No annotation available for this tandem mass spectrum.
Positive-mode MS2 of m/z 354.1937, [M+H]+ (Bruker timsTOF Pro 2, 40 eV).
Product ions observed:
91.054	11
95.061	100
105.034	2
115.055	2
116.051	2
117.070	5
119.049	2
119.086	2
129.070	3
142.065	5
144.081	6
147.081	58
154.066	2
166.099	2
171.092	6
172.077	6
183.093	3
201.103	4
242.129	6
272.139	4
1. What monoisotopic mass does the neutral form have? 353.1852
2. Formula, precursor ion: C19H24N5O2+
3. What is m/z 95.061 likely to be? C5H7N2+
4. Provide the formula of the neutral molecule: C19H23N5O2
5. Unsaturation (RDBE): 11
6. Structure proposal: n1(CC)c(C2OCCC2c2ccccc2)nn(Cc2ccnn2C)c1=O
